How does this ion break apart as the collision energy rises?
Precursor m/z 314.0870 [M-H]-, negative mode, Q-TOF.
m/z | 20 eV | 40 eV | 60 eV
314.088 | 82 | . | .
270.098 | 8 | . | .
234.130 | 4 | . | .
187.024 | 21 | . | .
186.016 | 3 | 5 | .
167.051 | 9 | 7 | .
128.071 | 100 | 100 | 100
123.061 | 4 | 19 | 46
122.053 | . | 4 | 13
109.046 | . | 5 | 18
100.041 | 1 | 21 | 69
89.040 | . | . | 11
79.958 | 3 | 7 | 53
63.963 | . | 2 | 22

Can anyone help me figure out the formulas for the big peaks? 187.024 C8H8FO2S-, 128.071 C6H10NO2-, 123.061 C8H8F-, 122.053 C8H7F-, 109.046 C7H6F-, 100.041 C4H6NO2-, 89.040 C7H5-, 79.958 O3S-. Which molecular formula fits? C14H18FNO4S. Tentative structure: c1(C)ccc(CS(=O)(=O)N(CC(=O)O)C2CCC2)cc1F.
